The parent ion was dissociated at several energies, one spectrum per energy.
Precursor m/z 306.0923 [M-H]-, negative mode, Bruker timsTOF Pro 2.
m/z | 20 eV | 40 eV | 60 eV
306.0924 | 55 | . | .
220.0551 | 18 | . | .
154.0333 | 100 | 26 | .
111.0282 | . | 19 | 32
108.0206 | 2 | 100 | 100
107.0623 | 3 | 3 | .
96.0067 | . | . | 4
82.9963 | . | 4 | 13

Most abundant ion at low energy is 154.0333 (C7H8NOS-); at high energy it is 108.0206 (C4H2N3O-).
{"formula": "C14H17N3O3S", "smiles": "c1(NC(=O)c2sccc2CC)ccn(C(C)(C)C(=O)O)n1"}
